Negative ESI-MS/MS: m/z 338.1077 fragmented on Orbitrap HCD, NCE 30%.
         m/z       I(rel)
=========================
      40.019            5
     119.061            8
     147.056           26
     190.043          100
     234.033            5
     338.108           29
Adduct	[M-H]-
Formula	C19H18ClN3O
Precursor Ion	C19H17ClN3O-
Rdbe	12
Smiles	n1cccc(C(C)NC(=O)c2cc(-c3ccc(Cl)cc3)cn2C)c1
Name	4-(4-CHLOROPHENYL)-1-METHYL-N-[1-(PYRIDIN-3-YL)ETHYL]-1H-PYRROLE-2-CARBOXAMIDE
